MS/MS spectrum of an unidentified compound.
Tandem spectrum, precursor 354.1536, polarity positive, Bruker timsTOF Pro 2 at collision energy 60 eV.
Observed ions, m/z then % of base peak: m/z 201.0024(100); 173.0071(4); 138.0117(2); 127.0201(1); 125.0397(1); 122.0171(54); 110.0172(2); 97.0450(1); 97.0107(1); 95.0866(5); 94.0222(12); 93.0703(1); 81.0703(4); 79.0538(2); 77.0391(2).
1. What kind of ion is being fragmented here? [M+H]+
2. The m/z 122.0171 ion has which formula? C7H3FO+
3. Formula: C18H24FNO3S
4. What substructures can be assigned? amide; benzene ring; pyrrolidine; aryl fluoride
5. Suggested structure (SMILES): CS(=O)(=O)c1ccc(F)c(C(=O)N2CCCC2C2CCCCC2)c1
6. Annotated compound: 2-cyclohexyl-1-(2-fluoro-5-methanesulfonylbenzoyl)pyrrolidine
